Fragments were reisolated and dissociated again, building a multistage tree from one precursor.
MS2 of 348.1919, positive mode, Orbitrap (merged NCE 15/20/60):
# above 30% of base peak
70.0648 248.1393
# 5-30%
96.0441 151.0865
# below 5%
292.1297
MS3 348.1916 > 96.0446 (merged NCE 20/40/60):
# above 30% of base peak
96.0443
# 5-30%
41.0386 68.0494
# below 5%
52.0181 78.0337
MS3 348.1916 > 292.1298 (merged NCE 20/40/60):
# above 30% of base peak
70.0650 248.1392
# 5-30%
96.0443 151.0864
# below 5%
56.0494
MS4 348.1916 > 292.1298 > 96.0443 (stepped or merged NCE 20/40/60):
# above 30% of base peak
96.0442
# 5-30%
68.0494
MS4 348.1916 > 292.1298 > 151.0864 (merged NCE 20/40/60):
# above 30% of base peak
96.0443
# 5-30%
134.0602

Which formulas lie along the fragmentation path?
C18H26N3O4+ -(C13H20N2O3)-> C5H6NO+
C18H26N3O4+ -(C4H8)-> C14H18N3O4+ -(C9H12N2O3)-> C5H6NO+
C18H26N3O4+ -(C4H8)-> C14H18N3O4+ -(C6H7NO3)-> C8H11N2O+
So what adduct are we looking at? [M+H]+. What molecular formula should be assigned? C18H25N3O4. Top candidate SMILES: CC(C)(C)OC(=O)N1CCCC1C(=O)N1CC(Oc2cccnc2)C1.
